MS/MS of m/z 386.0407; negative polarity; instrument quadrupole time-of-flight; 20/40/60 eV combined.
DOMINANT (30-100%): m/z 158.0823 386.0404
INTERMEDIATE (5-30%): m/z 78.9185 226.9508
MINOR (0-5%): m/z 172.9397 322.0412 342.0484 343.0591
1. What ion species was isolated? [M-H]-
2. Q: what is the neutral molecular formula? C16H19BrFNO4
3. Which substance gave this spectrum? 2-[3-(4-bromo-2-fluorophenyl)-N-(oxan-4-yl)propanamido]acetic acid
4. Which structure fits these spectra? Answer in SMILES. O=C(O)CN(C(=O)CCc1ccc(Br)cc1F)C1CCOCC1
